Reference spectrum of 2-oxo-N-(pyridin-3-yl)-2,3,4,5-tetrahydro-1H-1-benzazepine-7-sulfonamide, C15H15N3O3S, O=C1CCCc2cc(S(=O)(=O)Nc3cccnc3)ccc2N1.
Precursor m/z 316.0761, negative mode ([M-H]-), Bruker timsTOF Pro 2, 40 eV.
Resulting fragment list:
{"mz_array": [91.0307,92.0388,93.0465,120.0456,155.9998,158.0592,160.0766,176.0724,196.0885,208.0885,210.1022,224.0374,224.0830,224.1209,225.1024,250.0988,252.1143,316.0774], "intensity_array": [71,277,671,24,69,27,105,130,224,66,45,21,30,29,53,249,706,999], "label": ["C5H3N2-","C5H4N2-","C5H5N2-","C7H6NO-","C5H4N2O2S-","","C10H10NO-","","","","","C10H10NO3S-","","","","","","C15H14N3O3S-"]}
CCS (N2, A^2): 173.9
